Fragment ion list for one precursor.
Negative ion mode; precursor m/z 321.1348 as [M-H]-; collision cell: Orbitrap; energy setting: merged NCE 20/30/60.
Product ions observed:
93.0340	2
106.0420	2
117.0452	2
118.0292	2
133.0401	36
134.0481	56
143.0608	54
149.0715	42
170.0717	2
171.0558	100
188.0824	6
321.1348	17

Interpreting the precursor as [M-H]- gives M = 321.1348 + 1.0073, i.e. 322.1421 Da.
Mass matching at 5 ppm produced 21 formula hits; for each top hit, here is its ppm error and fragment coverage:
C13H18F4N4O +1.2 ppm, 47%
C11H15FN10O +2.0 ppm, 100%
C18H18N4O2 -2.8 ppm, 100%
C9H20FN8O2P -3.1 ppm, 82%
C10H20ClFN8O -3.7 ppm, 35%
Coverage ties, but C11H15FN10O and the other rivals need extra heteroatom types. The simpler C18H18N4O2 is right (-2.8 ppm; RDBE 12).
Here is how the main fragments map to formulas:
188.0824 C10H10N3O-, loss of C8H7NO
171.0558 C10H7N2O-, loss of C8H10N2O
149.0715 C8H9N2O-, loss of C10H8N2O
143.0608 C9H7N2-, loss of C9H10N2O2
134.0481 C7H6N2O-, loss of C11H11N2O
133.0401 C7H5N2O-, loss of C11H12N2O
Parts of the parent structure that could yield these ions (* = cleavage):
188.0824 *NC(=O)CCc1nc2ccccc2[nH]1
171.0558 *C(=O)CCc1nc2ccccc2[nH]1
149.0715 *NN=Cc1ccc(OC)cc1
143.0608 *CCc1nc2ccccc2[nH]1
Candidate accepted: COc1ccc(C=NNC(=O)CCc2nc3ccccc3[nH]2)cc1, C18H18N4O2.
